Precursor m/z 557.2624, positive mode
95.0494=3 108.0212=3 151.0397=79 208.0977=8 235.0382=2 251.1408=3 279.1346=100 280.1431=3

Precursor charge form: [2M+H]+
Determine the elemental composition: C14H18N2O4
Fragment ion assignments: 279.1346 C14H19N2O4+; 251.1408 C13H19N2O3+; 208.0977 C11H14NO3+; 151.0397 C8H7O3+; 95.0494 C6H7O+
Structure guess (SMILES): COc1ccc(O)cc1C(=O)N1CCCNC(=O)C1C
Instrument: Bruker timsTOF Pro 2
Collision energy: 20/40/60 eV combined
CCS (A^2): 226.5
